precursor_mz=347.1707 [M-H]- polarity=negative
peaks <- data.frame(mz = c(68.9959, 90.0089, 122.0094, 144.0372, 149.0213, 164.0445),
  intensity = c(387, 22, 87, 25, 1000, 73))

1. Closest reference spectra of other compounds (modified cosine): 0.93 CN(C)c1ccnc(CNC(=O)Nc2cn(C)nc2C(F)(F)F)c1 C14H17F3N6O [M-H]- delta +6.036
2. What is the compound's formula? C15H23F3N4O2
3. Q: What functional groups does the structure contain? urea; pyrazole; trifluoromethyl
4. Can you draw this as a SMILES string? Cn1cc(NC(=O)NCCC2CCC(C)(C)CO2)c(C(F)(F)F)n1
5. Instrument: Bruker timsTOF Pro 2
6. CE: 60 eV
7. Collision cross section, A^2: 183.8
